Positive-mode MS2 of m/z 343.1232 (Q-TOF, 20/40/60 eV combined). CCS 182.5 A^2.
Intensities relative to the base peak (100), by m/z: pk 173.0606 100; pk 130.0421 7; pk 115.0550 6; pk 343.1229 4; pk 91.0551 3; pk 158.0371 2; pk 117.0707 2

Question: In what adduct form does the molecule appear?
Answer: [M+H]+
Question: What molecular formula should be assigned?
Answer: C17H18N4O2S
Question: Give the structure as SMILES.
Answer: CCc1ccc2occ(C(=O)N3CCN(c4ncns4)CC3)c2c1
